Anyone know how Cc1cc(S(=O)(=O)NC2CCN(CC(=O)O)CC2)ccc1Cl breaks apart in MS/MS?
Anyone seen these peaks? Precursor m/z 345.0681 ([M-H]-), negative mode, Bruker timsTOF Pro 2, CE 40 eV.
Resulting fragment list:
m/e	203.9899	188.9793	301.0781	244.0217	166.0437	140.0266	125.0168	287.0623
RA	1.000	0.648	0.594	0.418	0.263	0.220	0.217	0.123
assignment	C7H7ClNO2S-	C7H6ClO2S-	C13H18ClN2O2S-	C10H11ClNO2S-	-	-	C7H6Cl-	C12H16ClN2O2S-
